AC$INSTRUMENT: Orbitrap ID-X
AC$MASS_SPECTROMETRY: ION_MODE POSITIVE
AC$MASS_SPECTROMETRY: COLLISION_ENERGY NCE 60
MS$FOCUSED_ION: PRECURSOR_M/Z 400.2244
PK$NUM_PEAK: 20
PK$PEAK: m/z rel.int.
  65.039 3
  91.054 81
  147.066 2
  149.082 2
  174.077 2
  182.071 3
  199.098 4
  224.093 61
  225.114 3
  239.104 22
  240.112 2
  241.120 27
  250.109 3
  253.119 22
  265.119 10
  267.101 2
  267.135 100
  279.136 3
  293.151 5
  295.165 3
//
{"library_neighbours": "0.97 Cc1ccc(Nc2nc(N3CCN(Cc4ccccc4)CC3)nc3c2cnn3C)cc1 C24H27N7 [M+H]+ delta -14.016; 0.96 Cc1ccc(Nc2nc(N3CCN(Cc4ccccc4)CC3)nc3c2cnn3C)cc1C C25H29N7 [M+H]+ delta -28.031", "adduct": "[M+H]+", "neutral_mass": "399.2171", "formula": "C23H25N7", "diagnostic_ions": "91.054 = benzyl/tropylium", "smiles": "Cn1ncc2c(Nc3ccccc3)nc(N3CCN(Cc4ccccc4)CC3)nc21"}
